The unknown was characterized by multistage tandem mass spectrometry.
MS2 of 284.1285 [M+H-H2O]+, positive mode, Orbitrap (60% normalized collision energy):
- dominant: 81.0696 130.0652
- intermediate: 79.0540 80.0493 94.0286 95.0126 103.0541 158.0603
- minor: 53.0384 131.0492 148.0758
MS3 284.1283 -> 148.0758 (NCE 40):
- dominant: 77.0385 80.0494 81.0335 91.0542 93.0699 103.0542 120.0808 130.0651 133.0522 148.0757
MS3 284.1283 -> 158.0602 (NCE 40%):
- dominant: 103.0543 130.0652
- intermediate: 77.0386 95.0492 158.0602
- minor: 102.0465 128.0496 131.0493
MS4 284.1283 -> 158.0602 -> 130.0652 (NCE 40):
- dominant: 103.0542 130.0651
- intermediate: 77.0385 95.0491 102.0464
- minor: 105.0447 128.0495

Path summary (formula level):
C17H18NO3+ -(C8H8O2)-> C9H10NO+
C17H18NO3+ -(C7H10O2)-> C10H8NO+ -(CO)-> C9H8N+
{"formula": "C17H19NO4", "smiles": "c1(-c2ccc(C(O)CNC(=O)C3CC=CCC3)o2)ccco1"}
